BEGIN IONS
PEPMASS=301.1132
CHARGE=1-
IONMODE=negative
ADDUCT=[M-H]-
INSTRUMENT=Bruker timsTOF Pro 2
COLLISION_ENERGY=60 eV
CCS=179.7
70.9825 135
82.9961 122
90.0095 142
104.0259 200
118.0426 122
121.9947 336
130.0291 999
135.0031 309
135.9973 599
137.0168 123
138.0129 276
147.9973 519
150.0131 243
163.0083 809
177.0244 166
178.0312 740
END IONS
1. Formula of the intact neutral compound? C15H18N4OS
2. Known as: N-[4-(1-methyl-1H-pyrazol-4-yl)-1,3-thiazol-2-yl]-2-(prop-2-en-1-yl)pent-4-enamide
3. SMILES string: C=CCC(CC=C)C(=O)Nc1nc(-c2cnn(C)c2)cs1
